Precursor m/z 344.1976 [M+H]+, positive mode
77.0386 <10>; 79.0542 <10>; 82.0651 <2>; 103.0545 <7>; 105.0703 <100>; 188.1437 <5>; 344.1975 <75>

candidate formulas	C19H25N3O3 (+2.1 ppm), C19H25F4N (-5.8 ppm), C16H26F5NO (-9.1 ppm), C24H25NO (-9.6 ppm); 40 CHNOPSFCl formulas within 10 ppm
formula	C19H25N3O3
diagnostic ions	77.0386 = phenyl
smiles	O=C(NC1CCN(Cc2cccc(C)c2)CC1)c1conc1COC
instrument	Bruker timsTOF Pro 2
collision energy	stepped 20/40/60 eV
ccs	184.2
